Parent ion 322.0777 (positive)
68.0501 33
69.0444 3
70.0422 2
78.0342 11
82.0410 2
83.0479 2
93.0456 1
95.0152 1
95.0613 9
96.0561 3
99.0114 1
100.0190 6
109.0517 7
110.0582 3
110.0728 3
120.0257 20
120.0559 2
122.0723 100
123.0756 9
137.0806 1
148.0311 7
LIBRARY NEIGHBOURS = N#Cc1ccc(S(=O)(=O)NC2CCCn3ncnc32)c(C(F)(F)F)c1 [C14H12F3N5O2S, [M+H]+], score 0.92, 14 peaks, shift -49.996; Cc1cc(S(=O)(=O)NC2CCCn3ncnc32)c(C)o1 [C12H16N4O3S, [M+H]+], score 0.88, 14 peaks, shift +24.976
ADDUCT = [M+H]+
FORMULA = C13H12FN5O2S
FRAGMENTS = 120.0257 C7H3FN+; 96.0561 C4H6N3+; 68.0501 C4H6N+
RDBE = 10
GROUPS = nitrile, sulfonamide, benzene ring, aryl fluoride
SMILES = N#Cc1cc(F)ccc1S(=O)(=O)NC1CCCn2ncnc21
INSTRUMENT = Bruker timsTOF Pro 2
COLLISION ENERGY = 60 eV
CCS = 173.2
